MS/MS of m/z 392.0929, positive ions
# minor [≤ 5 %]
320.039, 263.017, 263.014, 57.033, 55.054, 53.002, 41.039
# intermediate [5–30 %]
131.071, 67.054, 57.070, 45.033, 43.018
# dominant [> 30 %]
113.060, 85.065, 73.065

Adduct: [M+H]+
Candidate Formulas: C16H22ClNO6S (0.0 ppm), C14H24ClF2NO3S2 (+0.5 ppm), C15H20ClFN3O4P (-2.0 ppm), C11H16F3N3O9 (+4.5 ppm); 74 CHNOPSFCl formulas within 5 ppm
Formula: C16H22ClNO6S
Fragments: 113.060 C6H9O2+, 85.065 C5H9O+, 73.065 C4H9O+, 67.054 C5H7+, 57.070 C4H9+, 45.033 C2H5O+, 43.018 C2H3O+
Rdbe: 6
Smiles: COCC(C)Oc1ccc(Cl)cc1S(=O)(=O)NC(=O)C1CCCOC1
Instrument: Orbitrap ID-X
Collision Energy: stepped or merged NCE 15/20/60
